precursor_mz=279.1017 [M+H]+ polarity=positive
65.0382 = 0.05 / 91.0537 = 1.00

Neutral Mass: 278.0943
Formula: C18H14O3
Precursor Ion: C18H15O3+
Diagnostic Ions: 91.0537 = benzyl/tropylium
Groups: carboxylic acid; benzene ring
Smiles: O=C(O)c1cc2ccccc2cc1OCc1ccccc1
Instrument: Orbitrap ID-X
Collision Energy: NCE 60
